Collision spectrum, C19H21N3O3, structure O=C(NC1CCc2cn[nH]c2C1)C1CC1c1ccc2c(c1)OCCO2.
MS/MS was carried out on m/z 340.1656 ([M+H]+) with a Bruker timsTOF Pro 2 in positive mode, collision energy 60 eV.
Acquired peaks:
[77.0390] 14; [80.0499] 7; [81.0452] 9; [81.0575] 6; [91.0547] 2; [93.0576] 3; [94.0656] 30; [103.0546] 8; [104.0499] 6; [106.0531] 2; [119.0491] 4; [121.0764] 100; [131.0495] 9; [175.0755] 3
